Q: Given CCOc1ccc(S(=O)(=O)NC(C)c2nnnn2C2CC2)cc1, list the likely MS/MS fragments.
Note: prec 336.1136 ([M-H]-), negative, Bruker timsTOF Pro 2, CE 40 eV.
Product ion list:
**high, over 30%** 81.046
**mid, 5 to 30%** 226.055, 106.042
CCS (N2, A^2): 179.5
